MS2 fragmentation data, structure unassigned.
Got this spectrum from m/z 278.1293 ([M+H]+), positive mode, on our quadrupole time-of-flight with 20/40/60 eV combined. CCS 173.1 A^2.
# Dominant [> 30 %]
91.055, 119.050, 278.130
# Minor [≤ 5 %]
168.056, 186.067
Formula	C17H15N3O
Groups	amide, benzene ring, pyrazole
Smiles	Cc1cccc(C(=O)Nc2c[nH]nc2-c2ccccc2)c1
